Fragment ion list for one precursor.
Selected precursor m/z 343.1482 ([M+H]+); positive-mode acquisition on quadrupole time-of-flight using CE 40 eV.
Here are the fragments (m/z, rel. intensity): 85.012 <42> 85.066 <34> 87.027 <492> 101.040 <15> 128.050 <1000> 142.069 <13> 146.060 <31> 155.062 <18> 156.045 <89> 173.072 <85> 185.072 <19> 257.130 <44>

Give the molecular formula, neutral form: C19H22N2O2S
Write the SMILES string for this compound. c12ccccc1ccc(C(=O)N(CC1CCCO1)C1CCSC1)n2
